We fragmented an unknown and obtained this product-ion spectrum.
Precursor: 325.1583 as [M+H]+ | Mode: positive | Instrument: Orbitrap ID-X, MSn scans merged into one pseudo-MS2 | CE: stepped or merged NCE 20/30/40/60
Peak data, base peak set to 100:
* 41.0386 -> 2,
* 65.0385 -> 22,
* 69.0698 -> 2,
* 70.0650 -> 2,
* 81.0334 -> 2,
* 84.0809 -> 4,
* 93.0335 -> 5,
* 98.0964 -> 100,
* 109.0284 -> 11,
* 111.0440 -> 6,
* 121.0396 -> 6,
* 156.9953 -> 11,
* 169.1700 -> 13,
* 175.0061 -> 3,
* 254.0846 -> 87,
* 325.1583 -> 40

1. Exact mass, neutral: 324.1508
2. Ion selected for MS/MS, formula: C16H25N2O3S+
3. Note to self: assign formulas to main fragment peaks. 254.0846 C12H16NO3S+; 169.1700 C10H21N2+; 156.9953 C6H5O3S+; 98.0964 C6H12N+; 93.0335 C6H5O+; 84.0809 C5H10N+; 65.0385 C5H5+
4. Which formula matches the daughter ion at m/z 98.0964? C6H12N+
5. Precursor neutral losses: C4H9N (pyrrolidine) to 254.0846
6. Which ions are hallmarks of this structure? 84.0809 = tetrahydropyridinium (piperidine type); 70.0650 = pyrrolinium (proline/pyrrolidine immonium)
7. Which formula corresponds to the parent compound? C16H24N2O3S
8. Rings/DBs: 6
9. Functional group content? phenol; tertiary amine; sulfonamide; benzene ring; piperidine; pyrrolidine
10. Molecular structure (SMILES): O=S(=O)(c1ccccc1O)N1CCC(CN2CCCC2)CC1
